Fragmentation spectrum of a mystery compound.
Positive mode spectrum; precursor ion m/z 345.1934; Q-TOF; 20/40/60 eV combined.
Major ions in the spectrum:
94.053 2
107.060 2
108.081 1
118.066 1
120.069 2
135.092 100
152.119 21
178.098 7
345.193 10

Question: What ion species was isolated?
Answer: [M+H]+
Question: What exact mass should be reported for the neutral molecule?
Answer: 344.1848
Question: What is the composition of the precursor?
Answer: C18H25N4O3+
Question: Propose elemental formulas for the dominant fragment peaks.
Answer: 178.098 C9H12N3O+; 152.119 C8H14N3+; 135.092 C8H11N2+
Question: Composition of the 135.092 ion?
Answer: C8H11N2+
Question: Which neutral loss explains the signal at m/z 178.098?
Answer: C9H13NO2
Question: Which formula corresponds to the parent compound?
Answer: C18H24N4O3
Question: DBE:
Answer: 9
Question: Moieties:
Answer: methoxy; urea; benzene ring; imidazole
Question: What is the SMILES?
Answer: COc1cccc(OCCNC(=O)NCc2cn3c(n2)CCCC3)c1
